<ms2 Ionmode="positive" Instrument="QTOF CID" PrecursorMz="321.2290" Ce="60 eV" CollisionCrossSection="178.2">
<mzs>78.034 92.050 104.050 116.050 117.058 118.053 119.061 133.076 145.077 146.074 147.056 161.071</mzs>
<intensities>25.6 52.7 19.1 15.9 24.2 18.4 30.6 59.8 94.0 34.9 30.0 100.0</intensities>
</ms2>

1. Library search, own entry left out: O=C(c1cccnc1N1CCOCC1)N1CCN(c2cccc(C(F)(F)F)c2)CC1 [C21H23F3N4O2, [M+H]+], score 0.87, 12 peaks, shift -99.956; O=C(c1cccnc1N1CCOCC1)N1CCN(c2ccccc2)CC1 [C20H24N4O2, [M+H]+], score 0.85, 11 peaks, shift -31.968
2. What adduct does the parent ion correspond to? [M+H]+
3. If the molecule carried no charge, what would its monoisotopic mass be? 320.2212
4. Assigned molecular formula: C17H28N4O2
5. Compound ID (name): N-[2-(diethylamino)propyl]-2-(morpholin-4-yl)pyridine-3-carboxamide
6. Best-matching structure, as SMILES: CCN(CC)C(C)CNC(=O)c1cccnc1N1CCOCC1
